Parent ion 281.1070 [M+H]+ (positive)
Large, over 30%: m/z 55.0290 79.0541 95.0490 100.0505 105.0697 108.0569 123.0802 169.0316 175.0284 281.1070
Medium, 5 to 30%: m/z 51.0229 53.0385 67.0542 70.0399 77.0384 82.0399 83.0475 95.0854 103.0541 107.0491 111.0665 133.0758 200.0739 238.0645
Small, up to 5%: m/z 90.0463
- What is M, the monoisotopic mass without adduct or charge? 280.0994
- Assigned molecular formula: C12H16N4O2S
- Assigned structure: Cc1ccc(S(=O)(=O)N(C)Cc2ncn[nH]2)c(C)c1
- Which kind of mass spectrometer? Orbitrap ID-X, MSn scans merged into one pseudo-MS2
- Collision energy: merged NCE 20/30/40/60
